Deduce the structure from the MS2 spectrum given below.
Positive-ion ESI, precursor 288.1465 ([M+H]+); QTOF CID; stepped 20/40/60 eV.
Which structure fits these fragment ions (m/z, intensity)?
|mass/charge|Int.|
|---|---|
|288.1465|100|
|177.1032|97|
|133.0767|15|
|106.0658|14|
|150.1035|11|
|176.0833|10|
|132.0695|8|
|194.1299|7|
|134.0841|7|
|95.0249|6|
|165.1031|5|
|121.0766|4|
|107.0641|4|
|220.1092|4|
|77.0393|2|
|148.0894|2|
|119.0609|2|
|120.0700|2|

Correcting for [M+H]+, the parent compound comes out at 288.1465 - 1.0073 = 287.1392 Da.
Of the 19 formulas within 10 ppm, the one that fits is C14H17N5O2 (+3.5 ppm, RDBE 9).
Consistent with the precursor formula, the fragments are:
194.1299 C10H16N3O+, loss of C4H2N2O
177.1032 C10H13N2O+, loss of C4H5N3O
176.0833 C9H10N3O+, loss of C5H8N2O
165.1031 C9H13N2O+, loss of C5H5N3O
150.1035 C8H12N3+, loss of C6H6N2O2
134.0841 C8H10N2+, loss of C6H8N3O2
133.0767 C8H9N2+, loss of C6H9N3O2
132.0695 C8H8N2+, loss of C6H10N3O2
95.0249 C4H3N2O+, loss of C10H15N3O
Fragment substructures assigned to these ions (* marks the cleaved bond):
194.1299 *NCc1ccc(N2CCOCC2)nc1
177.1032 *Cc1ccc(N2CCOCC2)nc1
165.1031 *c1ccc(N2CCOCC2)nc1
95.0249 *C(=O)c1cc[nH]n1
The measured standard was N-{[6-(morpholin-4-yl)pyridin-3-yl]methyl}-1H-pyrazole-3-carboxamide (C14H17N5O2), SMILES C1COCCN1c1ccc(CNC(=O)c2cc[nH]n2)cn1.
